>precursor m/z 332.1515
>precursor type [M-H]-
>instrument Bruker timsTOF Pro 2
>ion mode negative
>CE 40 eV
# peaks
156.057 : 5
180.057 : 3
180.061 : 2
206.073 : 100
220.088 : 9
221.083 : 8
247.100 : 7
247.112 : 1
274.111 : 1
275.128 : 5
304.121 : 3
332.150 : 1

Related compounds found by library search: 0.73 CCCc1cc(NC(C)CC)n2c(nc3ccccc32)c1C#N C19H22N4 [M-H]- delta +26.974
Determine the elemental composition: C19H19N5O
Tentative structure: c12ccccc1n1c(N3CCCC3C(=O)NC)cc(C)c(C#N)c1n2
